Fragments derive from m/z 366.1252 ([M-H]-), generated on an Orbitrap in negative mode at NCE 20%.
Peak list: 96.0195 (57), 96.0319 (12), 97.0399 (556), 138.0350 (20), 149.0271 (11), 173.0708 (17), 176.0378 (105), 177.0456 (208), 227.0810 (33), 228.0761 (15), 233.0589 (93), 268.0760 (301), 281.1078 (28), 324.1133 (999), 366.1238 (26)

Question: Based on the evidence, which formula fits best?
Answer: C20H18FN3O3
Question: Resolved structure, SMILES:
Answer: Cc1cc(NC(=O)C(Cc2ccccc2)NC(=O)c2ccc(F)cc2)no1
